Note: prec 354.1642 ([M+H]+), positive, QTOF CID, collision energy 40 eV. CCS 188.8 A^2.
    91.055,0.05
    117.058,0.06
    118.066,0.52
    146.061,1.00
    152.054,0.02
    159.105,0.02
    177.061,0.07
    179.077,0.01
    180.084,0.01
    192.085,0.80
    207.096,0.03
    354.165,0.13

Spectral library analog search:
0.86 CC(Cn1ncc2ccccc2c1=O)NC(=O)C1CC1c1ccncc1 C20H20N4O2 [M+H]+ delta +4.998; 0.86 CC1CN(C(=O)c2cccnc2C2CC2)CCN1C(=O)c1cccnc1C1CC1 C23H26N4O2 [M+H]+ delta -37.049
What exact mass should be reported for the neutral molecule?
353.1562
Formula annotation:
C20H23N3OS
Tentative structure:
O=C(c1cncc(C2CC2)c1)N1CCCC(c2nc3c(s2)CCC3)C1
Compound:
3-(3-{4H,5H,6H-cyclopenta[d][1,3]thiazol-2-yl}piperidine-1-carbonyl)-5-cyclopropylpyridine
